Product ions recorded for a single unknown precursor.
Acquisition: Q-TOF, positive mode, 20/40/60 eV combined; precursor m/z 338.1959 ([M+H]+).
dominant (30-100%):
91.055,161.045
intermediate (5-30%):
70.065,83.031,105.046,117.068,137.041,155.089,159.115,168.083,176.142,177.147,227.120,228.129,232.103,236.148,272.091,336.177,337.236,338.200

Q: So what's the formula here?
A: C19H23N5O
Q: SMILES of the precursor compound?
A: N#Cc1cccc(OCCN2CCC(c3nnc4n3CCC4)CC2)c1
